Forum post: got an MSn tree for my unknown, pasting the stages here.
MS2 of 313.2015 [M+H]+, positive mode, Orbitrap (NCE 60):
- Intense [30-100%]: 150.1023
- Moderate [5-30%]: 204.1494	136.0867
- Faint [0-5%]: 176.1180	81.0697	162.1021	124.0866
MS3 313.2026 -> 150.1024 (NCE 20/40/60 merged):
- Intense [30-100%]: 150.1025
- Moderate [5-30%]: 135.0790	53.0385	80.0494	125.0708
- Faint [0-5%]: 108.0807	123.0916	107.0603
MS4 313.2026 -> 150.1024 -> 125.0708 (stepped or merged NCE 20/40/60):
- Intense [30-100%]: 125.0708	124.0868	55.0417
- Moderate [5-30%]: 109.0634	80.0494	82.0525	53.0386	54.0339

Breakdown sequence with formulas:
C18H25N4O+ -(C10H13NO)-> C8H12N3+
- Neutral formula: C18H24N4O
- What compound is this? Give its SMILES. CCc1cnc(N2CCCC(COc3ccnc(C)c3)C2)nc1
